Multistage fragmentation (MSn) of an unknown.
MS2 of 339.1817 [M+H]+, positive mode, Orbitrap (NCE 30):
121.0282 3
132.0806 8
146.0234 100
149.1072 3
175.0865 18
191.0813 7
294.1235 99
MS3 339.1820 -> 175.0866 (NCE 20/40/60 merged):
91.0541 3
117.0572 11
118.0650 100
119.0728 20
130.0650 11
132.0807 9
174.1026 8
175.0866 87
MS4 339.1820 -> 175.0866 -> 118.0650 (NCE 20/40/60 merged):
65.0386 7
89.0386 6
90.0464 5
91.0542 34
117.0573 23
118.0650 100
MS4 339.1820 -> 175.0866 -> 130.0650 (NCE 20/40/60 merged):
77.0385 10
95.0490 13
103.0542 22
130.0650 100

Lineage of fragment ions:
C19H23N4O2+ -(C9H12N2O)-> C10H11N2O+ -(C2H3NO)-> C8H8N+
C19H23N4O2+ -(C9H12N2O)-> C10H11N2O+ -(CH3NO)-> C9H8N+
{"formula": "C19H22N4O2", "smiles": "CCNC(=O)c1ccc(NC(=O)N2CCCC2c2cccnc2)cc1"}
